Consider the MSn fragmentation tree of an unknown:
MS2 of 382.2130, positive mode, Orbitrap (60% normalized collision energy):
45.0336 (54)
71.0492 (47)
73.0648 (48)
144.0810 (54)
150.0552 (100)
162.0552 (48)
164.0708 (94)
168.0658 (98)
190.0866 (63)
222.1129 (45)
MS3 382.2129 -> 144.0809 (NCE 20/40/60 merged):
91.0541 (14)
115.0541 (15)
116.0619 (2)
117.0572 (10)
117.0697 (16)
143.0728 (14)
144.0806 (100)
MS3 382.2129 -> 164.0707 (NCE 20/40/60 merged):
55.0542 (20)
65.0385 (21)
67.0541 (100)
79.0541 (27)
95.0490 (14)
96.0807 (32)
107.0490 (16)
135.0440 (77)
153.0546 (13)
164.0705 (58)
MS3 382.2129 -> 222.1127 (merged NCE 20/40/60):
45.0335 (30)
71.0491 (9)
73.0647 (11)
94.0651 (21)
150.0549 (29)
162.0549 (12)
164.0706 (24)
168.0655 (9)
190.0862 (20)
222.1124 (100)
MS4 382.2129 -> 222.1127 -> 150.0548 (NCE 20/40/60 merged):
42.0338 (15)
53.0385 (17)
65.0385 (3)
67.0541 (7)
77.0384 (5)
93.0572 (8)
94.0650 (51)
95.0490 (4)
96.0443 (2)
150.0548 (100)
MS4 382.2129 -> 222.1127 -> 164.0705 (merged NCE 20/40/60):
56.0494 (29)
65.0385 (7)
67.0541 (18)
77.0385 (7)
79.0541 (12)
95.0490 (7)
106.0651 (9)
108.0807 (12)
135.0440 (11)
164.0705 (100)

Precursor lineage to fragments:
C22H28N3O3+ -(C12H18N2O3)-> C10H10N+
C22H28N3O3+ -(C13H18N2O)-> C9H10NO2+
C22H28N3O3+ -(C10H12N2)-> C12H16NO3+ -(C4H8O)-> C8H8NO2+
C22H28N3O3+ -(C10H12N2)-> C12H16NO3+ -(C3H6O)-> C9H10NO2+
- Determine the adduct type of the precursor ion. [M+H]+
- Which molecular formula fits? C22H27N3O3
- What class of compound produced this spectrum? Indoles
- Assigned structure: COCCCn1c(C)cc(C)c(C(=O)NCCc2c[nH]c3ccccc23)c1=O
